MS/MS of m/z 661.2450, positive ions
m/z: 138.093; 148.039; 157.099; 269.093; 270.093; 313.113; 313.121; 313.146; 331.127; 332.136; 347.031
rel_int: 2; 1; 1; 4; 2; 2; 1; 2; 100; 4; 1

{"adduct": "[2M+H]+", "formula": "C15H17F3N2O3", "smiles": "c1cncc(C(F)(F)F)c1C(=O)N1CCCC(CCC(=O)O)C1", "instrument": "Bruker timsTOF Pro 2", "collision_energy": "20/40/60 eV combined", "ccs": "236.5"}
